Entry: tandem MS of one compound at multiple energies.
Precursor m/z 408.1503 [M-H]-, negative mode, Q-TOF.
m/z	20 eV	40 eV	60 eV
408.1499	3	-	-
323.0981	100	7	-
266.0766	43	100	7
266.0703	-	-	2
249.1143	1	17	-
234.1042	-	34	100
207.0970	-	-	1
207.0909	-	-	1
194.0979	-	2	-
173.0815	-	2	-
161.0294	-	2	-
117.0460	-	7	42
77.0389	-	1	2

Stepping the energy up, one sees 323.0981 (C17H15N4OS-) lose its lead to 234.1042 (C15H12N3-).
Write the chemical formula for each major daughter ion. 323.0981 C17H15N4OS-, 266.0766 C15H12N3S-, 234.1042 C15H12N3-. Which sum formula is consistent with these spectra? C21H23N5O2S. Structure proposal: Cc1cccc(-c2nnc(SCC(=O)NC(=O)NC(C)C)n2-c2ccccc2)c1.
